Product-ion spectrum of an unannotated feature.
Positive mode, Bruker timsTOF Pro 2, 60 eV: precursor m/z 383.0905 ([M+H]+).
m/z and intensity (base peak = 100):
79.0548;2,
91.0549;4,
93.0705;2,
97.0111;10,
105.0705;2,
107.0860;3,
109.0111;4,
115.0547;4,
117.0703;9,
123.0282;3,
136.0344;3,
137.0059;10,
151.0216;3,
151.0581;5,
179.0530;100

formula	C17H19FN2O3S2
groups	amide; aniline nitrogen; sulfonamide; benzene ring; thiophene; aryl fluoride
smiles	S(C)(=O)(=O)Nc1cc(NC(=O)c2cc3c(s2)CCC(C)C3)ccc1F
